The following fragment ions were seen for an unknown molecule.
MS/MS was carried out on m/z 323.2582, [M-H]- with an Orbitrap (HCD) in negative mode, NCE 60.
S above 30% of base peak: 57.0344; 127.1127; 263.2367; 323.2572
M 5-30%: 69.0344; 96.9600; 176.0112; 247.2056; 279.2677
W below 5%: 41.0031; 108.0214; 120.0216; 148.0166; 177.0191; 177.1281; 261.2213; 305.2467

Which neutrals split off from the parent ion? CO2 (carbon dioxide) to 279.2677, C2H4O2 (acetic acid) to 263.2367. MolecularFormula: C20H36O3. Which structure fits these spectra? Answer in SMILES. CC(CCC1C(C)(O)CCC2C(C)(C)CCCC21C)CC(=O)O.
